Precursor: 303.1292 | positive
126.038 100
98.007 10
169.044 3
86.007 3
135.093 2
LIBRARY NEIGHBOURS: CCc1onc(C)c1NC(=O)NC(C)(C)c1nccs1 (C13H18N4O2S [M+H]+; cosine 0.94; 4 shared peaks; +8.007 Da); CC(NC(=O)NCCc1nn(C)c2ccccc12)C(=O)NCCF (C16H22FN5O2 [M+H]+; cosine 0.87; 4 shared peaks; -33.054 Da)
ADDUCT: [M+H]+
FORMULA: C12H19FN4O2S
RDBE: 5
SMILES: CCC(NC(=O)NC(C)C(=O)NCCF)c1nccs1
NAME: N-(2-fluoroethyl)-2-({[1-(1,3-thiazol-2-yl)propyl]carbamoyl}amino)propanamide
INSTRUMENT: Bruker timsTOF Pro 2
COLLISION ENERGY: 40 eV
CCS: 167.6
